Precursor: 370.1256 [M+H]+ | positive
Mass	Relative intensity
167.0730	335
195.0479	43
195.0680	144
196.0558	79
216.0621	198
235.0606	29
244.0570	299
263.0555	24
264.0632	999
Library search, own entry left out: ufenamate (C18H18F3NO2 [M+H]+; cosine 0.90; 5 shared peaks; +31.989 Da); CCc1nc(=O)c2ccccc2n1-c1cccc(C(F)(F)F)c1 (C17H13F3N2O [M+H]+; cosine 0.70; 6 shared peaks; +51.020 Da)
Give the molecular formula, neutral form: C18H18F3NO4
Formula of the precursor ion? C18H19F3NO4+
Major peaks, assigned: 264.0632 C14H9F3NO+, 244.0570 C14H8F2NO+, 167.0730 C12H9N+
Double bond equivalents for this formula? 9
Into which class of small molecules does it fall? Benzenoids > Benzene and substituted derivatives > Benzoic acids and derivatives
Record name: Etofenamate
Structure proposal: OCCOCCOC(=O)c1ccccc1Nc1cccc(C(F)(F)F)c1
MS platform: Orbitrap ID-X, MSn scans merged into one pseudo-MS2
CE: merged NCE 15/20/40/60
